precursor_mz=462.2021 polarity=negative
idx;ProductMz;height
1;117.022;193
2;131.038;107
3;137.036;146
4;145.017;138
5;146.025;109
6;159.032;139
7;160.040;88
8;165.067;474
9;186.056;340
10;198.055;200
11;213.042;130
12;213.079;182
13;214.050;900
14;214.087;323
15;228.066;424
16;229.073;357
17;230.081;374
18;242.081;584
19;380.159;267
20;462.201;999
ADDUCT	[M-H]-
CANDIDATE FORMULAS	C19H32ClF2N7S (-0.6 ppm), C29H34ClNS (-1.5 ppm), C22H30F5N3S (+2.8 ppm), C26H29N3O5 (-2.9 ppm), C14H35ClN7O6P (+4.1 ppm); 90 CHNOPSFCl formulas within 5 ppm
FORMULA	C26H29N3O5
FRAGMENTS	242.081 C14H12NO3-; 230.081 C13H12NO3-; 229.073 C13H11NO3-; 228.066 C13H10NO3-; 214.087 C13H12NO2-; 214.050 C12H8NO3-; 186.056 C11H8NO2-; 165.067 C8H9N2O2-
GROUPS	lactam; alcohol; benzene ring; piperazine; pyrrolidine
SMILES	C123CCCN1C(=O)C1(CC4(O)C(=[N+]([O-])c5c4ccc4c5C=CC(C)(C)O4)C(C)(C)C1C2)NC3=O
NAME	(-)-Notoamide U
MAIN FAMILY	Trichocomaceae
INSTRUMENT	Orbitrap ID-X, MSn scans merged into one pseudo-MS2
COLLISION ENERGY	stepped or merged NCE 20/40/45/60
